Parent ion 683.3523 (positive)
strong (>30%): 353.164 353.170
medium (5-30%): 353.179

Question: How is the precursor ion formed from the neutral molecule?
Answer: [2M+Na]+
Question: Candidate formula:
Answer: C16H22N6O2
Question: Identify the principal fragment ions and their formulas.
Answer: 353.170 C16H22N6NaO2+
Question: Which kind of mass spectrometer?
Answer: Bruker timsTOF Pro 2
Question: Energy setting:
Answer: 60 eV
Question: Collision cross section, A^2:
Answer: 252.0
